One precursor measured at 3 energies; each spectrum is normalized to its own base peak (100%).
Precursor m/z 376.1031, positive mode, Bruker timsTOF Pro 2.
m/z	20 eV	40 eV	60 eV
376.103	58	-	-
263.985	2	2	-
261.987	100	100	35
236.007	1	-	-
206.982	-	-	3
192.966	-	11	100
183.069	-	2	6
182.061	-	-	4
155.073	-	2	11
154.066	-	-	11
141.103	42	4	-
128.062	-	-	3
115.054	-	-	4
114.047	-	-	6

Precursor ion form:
[M+H]+
Major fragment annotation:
261.987 C12H9BrNO+; 155.073 C11H9N+; 154.066 C11H8N+; 141.103 C7H13N2O+
What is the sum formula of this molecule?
C18H22BrN3O
Chemical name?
({1-[5-(3-bromophenyl)-1-methyl-1H-pyrrole-2-carbonyl]pyrrolidin-3-yl}methyl)(methyl)amine
Write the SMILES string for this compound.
CNCC1CCN(C(=O)c2ccc(-c3cccc(Br)c3)n2C)C1
